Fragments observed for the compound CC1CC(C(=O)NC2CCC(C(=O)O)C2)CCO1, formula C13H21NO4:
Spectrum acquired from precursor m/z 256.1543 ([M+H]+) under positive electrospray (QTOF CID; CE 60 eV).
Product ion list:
s > 30 %: 67.055 79.054 81.070 112.076
m 5–30 %: 65.039 69.070 77.038 84.045 84.081 95.049
w ≤ 5 %: 68.051 94.064 98.096
